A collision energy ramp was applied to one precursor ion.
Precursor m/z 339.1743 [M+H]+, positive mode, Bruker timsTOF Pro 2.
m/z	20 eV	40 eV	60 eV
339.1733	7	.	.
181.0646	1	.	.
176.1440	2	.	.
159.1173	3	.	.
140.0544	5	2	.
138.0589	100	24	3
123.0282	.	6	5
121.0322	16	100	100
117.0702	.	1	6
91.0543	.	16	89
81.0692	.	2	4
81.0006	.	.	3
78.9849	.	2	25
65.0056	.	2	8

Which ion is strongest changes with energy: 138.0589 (C4H12NO2S+) at the low end, 121.0322 (C4H9O2S+) at the high end.
Q: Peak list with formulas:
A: 138.0589 C4H12NO2S+; 121.0322 C4H9O2S+; 91.0543 C7H7+; 78.9849 CH3O2S+
Q: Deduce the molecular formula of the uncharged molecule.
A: C17H26N2O3S
Q: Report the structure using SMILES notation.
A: CS(=O)(=O)CCCNC(=O)NC1CCCC1Cc1ccccc1
